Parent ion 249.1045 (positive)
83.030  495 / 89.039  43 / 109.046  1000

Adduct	[M+H]+
Neutral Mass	248.0961
Formula	C13H13FN2O2
Precursor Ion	C13H14FN2O2+
Fragments	109.046 C7H6F+
Groups	amide, benzene ring, aryl fluoride
Smiles	Cc1noc(C)c1NC(=O)Cc1ccccc1F
Instrument	Bruker timsTOF Pro 2
Collision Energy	60 eV
